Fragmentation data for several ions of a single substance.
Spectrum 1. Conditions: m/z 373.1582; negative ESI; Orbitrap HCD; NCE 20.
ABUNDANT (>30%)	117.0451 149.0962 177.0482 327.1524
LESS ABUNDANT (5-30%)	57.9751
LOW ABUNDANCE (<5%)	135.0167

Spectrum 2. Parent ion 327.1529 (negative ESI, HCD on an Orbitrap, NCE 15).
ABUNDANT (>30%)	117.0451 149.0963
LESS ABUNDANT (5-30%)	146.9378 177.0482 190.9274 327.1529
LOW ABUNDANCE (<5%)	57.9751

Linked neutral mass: 328.1600 from 373.1582 as [M+HCOO]-, 328.1602 from 327.1529 as [M-H]-
1. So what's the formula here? C19H24N2OS
2. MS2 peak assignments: from the [M+HCOO]- precursor, 327.1524 C19H23N2OS-; 177.0482 C9H9N2S-; 149.0962 C10H13O-; 57.9751 CNS-
3. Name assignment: 1-[2-(4-tert-butylphenoxy)ethyl]-3-phenylthiourea
4. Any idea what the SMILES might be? CC(C)(C)c1ccc(OCCNC(=S)Nc2ccccc2)cc1
